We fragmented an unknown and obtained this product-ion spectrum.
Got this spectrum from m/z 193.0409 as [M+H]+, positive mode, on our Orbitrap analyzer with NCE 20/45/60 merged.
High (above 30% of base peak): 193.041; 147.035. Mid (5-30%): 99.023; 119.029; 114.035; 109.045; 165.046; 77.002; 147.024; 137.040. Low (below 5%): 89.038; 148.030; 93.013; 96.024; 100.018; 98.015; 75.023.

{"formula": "C9H5FN2O2", "smiles": "c1(F)ccc2cc(C(=O)O)nnc2c1"}
